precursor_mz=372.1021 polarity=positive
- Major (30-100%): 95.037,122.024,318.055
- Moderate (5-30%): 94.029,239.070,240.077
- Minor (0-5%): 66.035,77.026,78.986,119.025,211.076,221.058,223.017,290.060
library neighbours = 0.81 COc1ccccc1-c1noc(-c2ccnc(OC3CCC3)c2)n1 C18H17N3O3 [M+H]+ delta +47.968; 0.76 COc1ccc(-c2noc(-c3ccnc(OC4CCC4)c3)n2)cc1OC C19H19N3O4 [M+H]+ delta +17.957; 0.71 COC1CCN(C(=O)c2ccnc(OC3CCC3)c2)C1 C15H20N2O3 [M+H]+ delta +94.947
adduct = [M+H]+
formula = C18H17N3O4S
fragments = 318.055 C14H12N3O4S+, 240.077 C13H10N3O2+, 95.037 C5H5NO+, 94.029 C5H4NO+, 77.026 C5H3N+
groups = sulfone; benzene ring; pyridine
name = 2-cyclobutoxy-4-[3-(4-methanesulfonylphenyl)-1,2,4-oxadiazol-5-yl]pyridine
smiles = CS(=O)(=O)c1ccc(-c2noc(-c3ccnc(OC4CCC4)c3)n2)cc1
instrument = Bruker timsTOF Pro 2
collision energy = 40 eV
ccs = 200.6
